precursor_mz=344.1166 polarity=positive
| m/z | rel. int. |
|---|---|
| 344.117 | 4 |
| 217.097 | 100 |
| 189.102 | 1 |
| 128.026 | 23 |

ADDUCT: [M+H]+
FORMULA: C18H18ClN3O2
RDBE: 11
SMILES: c1(Cl)ccccc1NC(=O)Nc1cccc(N2CCCCC2=O)c1
INSTRUMENT: Orbitrap ID-X
COLLISION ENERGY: 30% (normalized)
